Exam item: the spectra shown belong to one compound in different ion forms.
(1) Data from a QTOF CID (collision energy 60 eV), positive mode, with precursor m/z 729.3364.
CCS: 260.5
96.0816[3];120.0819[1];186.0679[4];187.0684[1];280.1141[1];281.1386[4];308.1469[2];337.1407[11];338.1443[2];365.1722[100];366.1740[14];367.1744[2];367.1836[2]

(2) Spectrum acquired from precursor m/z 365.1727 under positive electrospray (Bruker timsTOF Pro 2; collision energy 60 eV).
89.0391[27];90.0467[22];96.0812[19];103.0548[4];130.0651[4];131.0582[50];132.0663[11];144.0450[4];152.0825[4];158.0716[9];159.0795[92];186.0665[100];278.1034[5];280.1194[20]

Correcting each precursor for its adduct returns 364.1646 from 729.3364 as [2M+H]+; 364.1654 from 365.1727 as [M+H]+.
Formula	C19H20N6O2
Fragments	from the [M+H]+ precursor, 186.0665 C10H8N3O+; 158.0716 C9H8N3+; 96.0812 C6H10N+; 90.0467 C7H6+; 89.0391 C7H5+
Smiles	Cc1nnc(C23CCC2CCN3C(=O)Cc2ccc(-n3cnnc3)cc2)o1
